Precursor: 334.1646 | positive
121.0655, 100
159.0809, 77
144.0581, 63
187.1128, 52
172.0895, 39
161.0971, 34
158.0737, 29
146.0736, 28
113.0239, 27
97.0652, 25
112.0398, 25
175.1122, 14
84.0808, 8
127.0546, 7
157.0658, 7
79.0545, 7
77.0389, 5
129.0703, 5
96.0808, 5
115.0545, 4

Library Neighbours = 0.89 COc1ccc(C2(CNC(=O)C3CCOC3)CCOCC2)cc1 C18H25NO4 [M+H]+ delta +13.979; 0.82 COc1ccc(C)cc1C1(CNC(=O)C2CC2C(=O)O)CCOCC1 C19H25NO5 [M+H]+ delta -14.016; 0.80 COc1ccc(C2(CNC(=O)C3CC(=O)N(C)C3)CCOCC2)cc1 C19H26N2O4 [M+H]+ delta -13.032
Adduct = [M+H]+
Candidate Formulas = C18H23NO5 (-0.9 ppm), C11H20FN7O4 (+3.7 ppm), C8H25Cl2N9O (+4.2 ppm), C13H24ClF4N3 (-6.5 ppm), C11H23ClF3N5O (+9.0 ppm); 38 CHNOPSFCl formulas within 10 ppm
Formula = C18H23NO5
Smiles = N(CC1(c2ccc(OC)cc2)CCOCC1)C(=O)C1CC1C(=O)O
Instrument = Bruker timsTOF Pro 2
Collision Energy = 40 eV
Ccs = 180.7
